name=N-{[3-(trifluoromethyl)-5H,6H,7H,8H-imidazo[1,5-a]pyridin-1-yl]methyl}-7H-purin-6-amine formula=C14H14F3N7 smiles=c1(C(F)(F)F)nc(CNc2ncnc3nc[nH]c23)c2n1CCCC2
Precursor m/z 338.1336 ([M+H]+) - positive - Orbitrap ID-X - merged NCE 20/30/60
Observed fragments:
# large (over 30%)
203.079 338.133
# medium (5 to 30%)
136.062 175.048
# small (up to 5%)
108.081 183.073 149.032 91.054 163.048 81.070 93.057
